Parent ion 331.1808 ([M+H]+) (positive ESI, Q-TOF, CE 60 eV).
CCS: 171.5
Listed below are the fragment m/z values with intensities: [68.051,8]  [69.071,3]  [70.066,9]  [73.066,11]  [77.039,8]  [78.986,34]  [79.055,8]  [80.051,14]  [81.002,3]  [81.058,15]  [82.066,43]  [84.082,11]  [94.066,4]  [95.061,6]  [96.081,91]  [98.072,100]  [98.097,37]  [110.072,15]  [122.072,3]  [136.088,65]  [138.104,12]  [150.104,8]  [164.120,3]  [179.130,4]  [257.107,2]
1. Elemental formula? C14H26N4O3S
2. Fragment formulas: 136.088 C7H10N3+; 110.072 C5H8N3+; 98.097 C6H12N+; 98.072 C4H8N3+; 96.081 C6H10N+; 82.066 C5H8N+; 81.058 C5H7N+; 78.986 CH3O2S+
3. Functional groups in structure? methoxy; sulfonamide; piperidine
4. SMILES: COC(C)CS(=O)(=O)N1CCCC(Cn2nc(C)nc2C)C1
